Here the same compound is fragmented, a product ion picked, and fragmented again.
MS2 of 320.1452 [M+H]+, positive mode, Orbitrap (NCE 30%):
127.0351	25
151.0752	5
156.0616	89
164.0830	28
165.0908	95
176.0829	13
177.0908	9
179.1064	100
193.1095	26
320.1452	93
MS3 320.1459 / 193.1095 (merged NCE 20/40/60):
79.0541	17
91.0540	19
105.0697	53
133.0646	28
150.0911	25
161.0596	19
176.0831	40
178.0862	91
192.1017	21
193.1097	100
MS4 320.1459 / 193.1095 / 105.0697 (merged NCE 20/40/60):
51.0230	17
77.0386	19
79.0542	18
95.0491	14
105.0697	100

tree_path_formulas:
C18H20F2NO2+, minus C7H5F2 gives C11H15NO2+, minus C3H6NO2 gives C8H9+
Proposed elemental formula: C18H19F2NO2
Proposed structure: c1c2c(cc(OC)c1OC)CCN(Cc1cc(F)cc(F)c1)C2
